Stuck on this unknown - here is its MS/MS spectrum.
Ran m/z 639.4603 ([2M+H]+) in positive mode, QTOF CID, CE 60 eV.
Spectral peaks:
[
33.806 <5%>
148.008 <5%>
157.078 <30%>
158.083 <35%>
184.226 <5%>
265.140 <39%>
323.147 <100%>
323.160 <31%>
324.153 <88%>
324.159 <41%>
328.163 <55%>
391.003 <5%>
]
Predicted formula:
C18H29N3O2
Please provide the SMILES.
C(c1nccn1C)C1CCN(C(=O)C2CCCOC2CC)CC1
